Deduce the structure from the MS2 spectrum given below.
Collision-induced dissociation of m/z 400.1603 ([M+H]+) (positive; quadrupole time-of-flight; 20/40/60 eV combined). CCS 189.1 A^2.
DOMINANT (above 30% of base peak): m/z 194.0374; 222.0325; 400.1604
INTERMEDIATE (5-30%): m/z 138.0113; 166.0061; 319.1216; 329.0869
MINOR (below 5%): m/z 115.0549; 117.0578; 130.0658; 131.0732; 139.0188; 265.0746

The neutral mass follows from [M+H]+ as 400.1603 - 1.0073 = 399.1530 Da.
Got 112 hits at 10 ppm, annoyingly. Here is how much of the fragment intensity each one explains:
C14H21F4N5O4 +0.1 ppm, 100%
C13H22N9O4P -0.5 ppm, 100%
C15H25F3N3O4P -1.1 ppm, 100%
C19H24ClF2N3O2 +1.3 ppm, 100%
C18H24F2N3O3P +1.7 ppm, 100%
NOTE: C19H24ClF2N3O2 and C14H21F4N5O4 tie on coverage -> reporting C19H24ClF2N3O2 (+1.3 ppm, RDBE 8)
Which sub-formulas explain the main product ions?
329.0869 C15H16ClF2N2O2+, loss of C4H9N
319.1216 C17H20ClN2O2+, loss of C2H5F2N
265.0746 C13H14ClN2O2+, loss of C6H11F2N
222.0325 C11H9ClNO2+, loss of C8H16F2N2
131.0732 C9H9N+, loss of C10H16ClF2N2O2
Fragmentation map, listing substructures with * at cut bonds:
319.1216 *CCN(CC(*)CC)C(=O)c1cc(N2CCCC2=O)ccc1Cl
222.0325 *C(=O)c1cc(N2CCCC2=O)ccc1Cl
Our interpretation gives 1-{4-chloro-3-[4-(2,2-difluoroethyl)-3-ethylpiperazine-1-carbonyl]phenyl}pyrrolidin-2-one (C19H24ClF2N3O2): CCC1CN(C(=O)c2cc(N3CCCC3=O)ccc2Cl)CCN1CC(F)F
